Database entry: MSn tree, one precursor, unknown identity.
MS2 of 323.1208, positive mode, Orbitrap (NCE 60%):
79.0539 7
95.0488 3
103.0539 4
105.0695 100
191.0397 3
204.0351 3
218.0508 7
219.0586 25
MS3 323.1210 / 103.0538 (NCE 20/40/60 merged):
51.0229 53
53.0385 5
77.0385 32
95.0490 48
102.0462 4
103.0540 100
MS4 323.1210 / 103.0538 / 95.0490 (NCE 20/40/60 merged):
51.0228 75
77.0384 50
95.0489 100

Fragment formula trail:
C19H19N2OS+, minus C11H12N2OS gives C8H7+
Adduct: [M+H]+
Formula: C19H18N2OS
Smiles: COc1ccc(-c2ccc(SCc3ccccc3C)nn2)cc1
